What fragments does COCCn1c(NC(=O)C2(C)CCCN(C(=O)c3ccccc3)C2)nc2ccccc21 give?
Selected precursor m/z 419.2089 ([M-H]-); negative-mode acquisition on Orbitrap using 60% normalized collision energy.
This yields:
major (30-100%)	146.061; 44.998
moderate (5-30%)	158.072; 132.056; 121.029
